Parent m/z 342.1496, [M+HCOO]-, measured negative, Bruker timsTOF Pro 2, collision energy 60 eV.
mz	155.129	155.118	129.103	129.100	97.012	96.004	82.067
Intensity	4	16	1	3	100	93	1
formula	C14H23N3O2S
smiles	C(N)(=O)NC(C(=O)NC(C)Cc1cccs1)C(C)CC
